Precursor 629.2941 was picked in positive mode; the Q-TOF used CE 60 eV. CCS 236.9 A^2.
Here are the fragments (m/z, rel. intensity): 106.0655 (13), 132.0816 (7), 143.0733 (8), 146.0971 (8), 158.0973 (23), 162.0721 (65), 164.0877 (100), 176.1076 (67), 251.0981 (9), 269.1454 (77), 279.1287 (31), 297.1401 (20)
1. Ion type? [2M+H]+
2. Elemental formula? C18H19FN2O2
3. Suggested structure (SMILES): O=C1C(Nc2cccc(CO)c2)CCCN1c1cccc(F)c1
